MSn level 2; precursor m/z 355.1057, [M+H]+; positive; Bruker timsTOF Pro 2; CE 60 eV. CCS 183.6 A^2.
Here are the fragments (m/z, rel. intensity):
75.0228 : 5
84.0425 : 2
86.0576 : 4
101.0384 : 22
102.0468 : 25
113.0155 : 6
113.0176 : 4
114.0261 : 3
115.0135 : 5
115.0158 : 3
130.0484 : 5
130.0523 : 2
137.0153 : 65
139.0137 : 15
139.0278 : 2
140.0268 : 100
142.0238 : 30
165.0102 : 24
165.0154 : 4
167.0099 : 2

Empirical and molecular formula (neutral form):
C16H19ClN2O5
Structure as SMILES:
c1cc(Cl)ccc1C(CC(=O)N1CCOCC1C(=O)O)NC(C)=O
What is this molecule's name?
4-[3-(4-chlorophenyl)-3-acetamidopropanoyl]morpholine-3-carboxylic acid
